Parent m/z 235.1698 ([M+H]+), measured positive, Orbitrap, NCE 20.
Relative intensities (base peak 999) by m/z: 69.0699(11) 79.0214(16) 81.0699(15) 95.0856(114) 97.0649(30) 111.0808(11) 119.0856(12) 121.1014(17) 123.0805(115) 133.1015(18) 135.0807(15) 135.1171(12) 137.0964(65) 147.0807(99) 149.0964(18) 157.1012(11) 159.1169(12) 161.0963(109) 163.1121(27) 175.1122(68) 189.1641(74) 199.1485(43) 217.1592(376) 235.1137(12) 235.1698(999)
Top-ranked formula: C15H22O2. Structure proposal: CC(C)=C1CC2(C)C(=CC1=O)CCC(O)C2C. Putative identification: Isopetasol. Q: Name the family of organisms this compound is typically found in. Asteraceae.
